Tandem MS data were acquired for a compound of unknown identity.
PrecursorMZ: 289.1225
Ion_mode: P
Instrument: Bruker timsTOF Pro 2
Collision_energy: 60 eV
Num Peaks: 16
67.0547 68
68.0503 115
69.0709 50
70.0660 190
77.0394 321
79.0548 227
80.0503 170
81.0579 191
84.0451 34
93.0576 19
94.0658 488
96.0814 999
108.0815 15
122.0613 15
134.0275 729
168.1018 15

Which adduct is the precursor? [M+H]+. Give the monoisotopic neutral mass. 288.1144. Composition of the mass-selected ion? C12H21N2O4S+. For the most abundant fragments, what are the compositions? 134.0275 C4H8NO2S+, 96.0814 C6H10N+, 94.0658 C6H8N+, 81.0579 C5H7N+, 80.0503 C5H6N+, 79.0548 C6H7+, 77.0394 C6H5+, 70.0660 C4H8N+. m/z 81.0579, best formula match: C5H7N+. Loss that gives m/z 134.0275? C8H13NO2. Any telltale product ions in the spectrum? 70.0660 = pyrrolinium (proline/pyrrolidine immonium). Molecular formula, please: C12H20N2O4S. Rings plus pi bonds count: 4. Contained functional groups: amide; alcohol; sulfonamide; pyrrolidine. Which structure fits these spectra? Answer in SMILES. O=C(CCN1CCCS1(=O)=O)N1CC(O)C2(CC2)C1.
